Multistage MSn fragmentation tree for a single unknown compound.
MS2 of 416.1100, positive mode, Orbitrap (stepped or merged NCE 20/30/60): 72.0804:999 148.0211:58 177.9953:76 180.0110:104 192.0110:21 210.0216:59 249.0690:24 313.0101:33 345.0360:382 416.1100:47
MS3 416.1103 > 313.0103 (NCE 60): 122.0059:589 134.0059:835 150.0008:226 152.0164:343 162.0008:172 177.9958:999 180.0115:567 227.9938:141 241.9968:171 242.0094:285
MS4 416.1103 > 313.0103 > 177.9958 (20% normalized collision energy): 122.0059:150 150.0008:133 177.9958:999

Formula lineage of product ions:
C20H22N3O3S2+ -(C5H13NO)-> C15H9N2O2S2+ -(C7H5NS)-> C8H4NO2S+
- By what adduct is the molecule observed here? [M+H]+
- Anyone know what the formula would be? C20H21N3O3S2
- Top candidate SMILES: COC(=O)c1c(NC(=O)c2nc3ccccc3s2)sc2c1CCN(C(C)C)C2
